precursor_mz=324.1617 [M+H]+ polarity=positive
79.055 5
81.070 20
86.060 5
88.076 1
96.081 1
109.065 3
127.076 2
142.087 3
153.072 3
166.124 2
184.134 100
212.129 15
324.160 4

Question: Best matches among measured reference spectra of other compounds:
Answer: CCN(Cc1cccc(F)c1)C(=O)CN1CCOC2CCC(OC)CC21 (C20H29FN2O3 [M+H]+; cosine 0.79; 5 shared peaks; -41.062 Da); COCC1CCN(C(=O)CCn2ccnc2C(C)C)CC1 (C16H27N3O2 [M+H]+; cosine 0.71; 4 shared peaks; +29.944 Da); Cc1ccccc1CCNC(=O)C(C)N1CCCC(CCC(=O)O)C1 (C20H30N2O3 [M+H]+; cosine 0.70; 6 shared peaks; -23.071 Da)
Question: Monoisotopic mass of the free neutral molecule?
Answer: 323.1533
Question: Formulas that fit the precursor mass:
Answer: C17H22FNO4 (+3.5 ppm), C14H27Cl2N3O (+4.0 ppm), C13H21N7OS (+4.9 ppm), C12H23ClFN5O2 (+6.2 ppm); 30 CHNOPSFCl formulas within 10 ppm
Question: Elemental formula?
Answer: C17H22FNO4
Question: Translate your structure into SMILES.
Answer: CC(C)(Oc1ccc(F)cc1)C(=O)NC1CCC(C(=O)O)CC1
Question: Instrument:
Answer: Bruker timsTOF Pro 2
Question: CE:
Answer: 20/40/60 eV combined
Question: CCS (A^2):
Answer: 179.7
